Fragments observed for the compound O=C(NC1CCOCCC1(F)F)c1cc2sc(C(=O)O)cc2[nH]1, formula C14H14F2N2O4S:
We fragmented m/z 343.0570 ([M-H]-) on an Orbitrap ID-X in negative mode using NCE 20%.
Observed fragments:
229.0443 6
259.0547 10
273.0340 3
303.0447 12
323.0508 35
343.0569 100
